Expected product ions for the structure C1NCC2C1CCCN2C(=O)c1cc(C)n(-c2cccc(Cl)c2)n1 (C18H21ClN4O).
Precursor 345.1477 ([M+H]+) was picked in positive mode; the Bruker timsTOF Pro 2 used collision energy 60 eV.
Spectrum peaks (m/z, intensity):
strong (>30%): [155.0607 [C10H7N2+]; 156.0685 [C10H8N2+]; 219.0324 [C11H8ClN2O+]]
medium (5-30%): [123.0000; 128.0499; 129.0579; 150.0108; 164.0267; 176.0144; 184.0639]
weak (<5%): [110.0968 [C7H12N+]; 111.0001 [C6H4Cl+]; 114.0342; 115.0418; 143.0370; 152.0267; 183.0563]
